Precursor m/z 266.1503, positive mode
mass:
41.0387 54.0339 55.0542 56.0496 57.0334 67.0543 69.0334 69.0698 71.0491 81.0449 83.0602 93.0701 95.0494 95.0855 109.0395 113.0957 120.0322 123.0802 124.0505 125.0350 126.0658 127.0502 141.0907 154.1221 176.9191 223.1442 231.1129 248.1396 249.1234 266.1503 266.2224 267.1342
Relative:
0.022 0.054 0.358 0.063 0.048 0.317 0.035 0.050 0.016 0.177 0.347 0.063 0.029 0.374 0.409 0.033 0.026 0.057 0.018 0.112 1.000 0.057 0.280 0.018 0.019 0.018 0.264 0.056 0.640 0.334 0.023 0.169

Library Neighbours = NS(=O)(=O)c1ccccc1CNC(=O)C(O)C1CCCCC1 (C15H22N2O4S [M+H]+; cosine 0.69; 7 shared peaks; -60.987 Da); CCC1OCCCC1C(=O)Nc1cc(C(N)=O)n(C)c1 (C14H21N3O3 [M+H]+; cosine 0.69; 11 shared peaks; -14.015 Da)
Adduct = [M+H]+
Formula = C13H19N3O3
Precursor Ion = C13H20N3O3+
Neutral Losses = H3N (ammonia) to 249.1234
Groups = amide
Smiles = CCC1CC(C(=O)Nc2c[nH]c(C(N)=O)c2)CCO1
Instrument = Orbitrap ID-X
Collision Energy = NCE 20/30/60 merged
